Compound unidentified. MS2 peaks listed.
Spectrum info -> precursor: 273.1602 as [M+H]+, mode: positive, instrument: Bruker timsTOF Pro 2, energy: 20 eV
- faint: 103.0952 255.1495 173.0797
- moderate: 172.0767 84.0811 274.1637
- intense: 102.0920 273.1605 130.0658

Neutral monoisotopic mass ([M+H]+): 273.1602 - 1.0073 = 272.1529 Da
Tolerance 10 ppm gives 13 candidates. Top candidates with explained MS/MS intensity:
C8H22ClFN6O +0.6 ppm, 68%
C7H22FN6O2P +1.2 ppm, 92%
C16H20N2O2 +1.6 ppm, 92%
C11H20F4N2O +6.4 ppm, 65%
C9H17FN8O +7.3 ppm, 74%
Fragment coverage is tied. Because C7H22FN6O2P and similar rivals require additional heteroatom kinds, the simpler C16H20N2O2 is chosen (+1.6 ppm; RDBE 8).
Top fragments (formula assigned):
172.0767 C11H10NO+, loss of C5H11NO
130.0658 C9H8N+, loss of C7H13NO2
102.0920 C5H12NO+, loss of C11H9NO
84.0811 C5H10N+, loss of C11H11NO2
For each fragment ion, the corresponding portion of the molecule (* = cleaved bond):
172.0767 *C(=O)CCc1ccc2[nH]ccc2c1
130.0658 *Cc1ccc2[nH]ccc2c1
102.0920 *N1CCCC1CO
84.0811 *CC1CCCN1*
Record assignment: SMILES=O=C(CCc1ccc2[nH]ccc2c1)N1CCCC1CO; formula=C16H20N2O2
